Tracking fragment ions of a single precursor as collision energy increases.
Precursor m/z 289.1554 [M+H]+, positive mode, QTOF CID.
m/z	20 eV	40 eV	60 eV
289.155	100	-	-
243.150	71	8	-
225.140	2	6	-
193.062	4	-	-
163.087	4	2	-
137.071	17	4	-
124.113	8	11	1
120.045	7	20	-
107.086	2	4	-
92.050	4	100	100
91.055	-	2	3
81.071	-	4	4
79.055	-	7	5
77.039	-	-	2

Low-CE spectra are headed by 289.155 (C16H21N2O3+); high-CE spectra are headed by 92.050 (C6H6N+).
What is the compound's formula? C16H20N2O3. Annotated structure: Cc1cccc(C(=O)N2C(C(=O)O)CC3CCCCC32)n1.
